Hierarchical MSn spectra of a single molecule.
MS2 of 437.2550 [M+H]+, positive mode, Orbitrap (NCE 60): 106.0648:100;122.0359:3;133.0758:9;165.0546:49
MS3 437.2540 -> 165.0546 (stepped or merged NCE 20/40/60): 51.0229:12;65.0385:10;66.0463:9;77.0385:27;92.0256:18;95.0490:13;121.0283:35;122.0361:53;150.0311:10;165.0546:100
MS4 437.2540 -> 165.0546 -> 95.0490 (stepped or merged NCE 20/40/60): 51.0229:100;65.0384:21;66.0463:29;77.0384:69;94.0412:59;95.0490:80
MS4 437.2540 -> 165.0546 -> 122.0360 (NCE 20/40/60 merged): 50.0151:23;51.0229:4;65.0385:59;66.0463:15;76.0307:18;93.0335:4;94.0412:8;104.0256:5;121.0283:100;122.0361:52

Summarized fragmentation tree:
C25H33N4O3+ -(C16H24N4)-> C9H9O3+ -(C3H2O2)-> C6H7O+
C25H33N4O3+ -(C16H24N4)-> C9H9O3+ -(C2H3O)-> C7H6O2+
Give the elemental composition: C25H32N4O3. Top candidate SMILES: COc1cccc(C(=O)N2CCC3(C2)NCc2ccccc2N=C3NC(C)(C)C)c1OC.
